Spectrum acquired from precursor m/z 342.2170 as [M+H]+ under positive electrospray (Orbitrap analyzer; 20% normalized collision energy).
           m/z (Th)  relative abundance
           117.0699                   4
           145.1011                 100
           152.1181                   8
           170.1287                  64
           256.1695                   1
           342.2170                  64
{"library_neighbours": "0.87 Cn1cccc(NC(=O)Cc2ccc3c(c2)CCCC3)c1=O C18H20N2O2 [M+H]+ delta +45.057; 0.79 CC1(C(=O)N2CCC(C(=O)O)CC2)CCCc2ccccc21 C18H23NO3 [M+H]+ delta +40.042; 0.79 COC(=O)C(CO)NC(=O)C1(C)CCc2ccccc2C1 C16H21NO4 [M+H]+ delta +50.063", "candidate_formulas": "C20H27N3O2 (-1.8 ppm), C15H27F4N3O (+2.0 ppm), C11H29FN7O2P (-2.1 ppm), C13H24FN9O (+2.8 ppm), C13H27N9S (-3.8 ppm); 14 CHNOPSFCl formulas within 5 ppm", "formula": "C20H27N3O2", "precursor_ion": "C20H28N3O2+", "smiles": "Cc1ccccc1C1(C(=O)N2CCCC(N3CCNC3=O)C2)CCC1"}
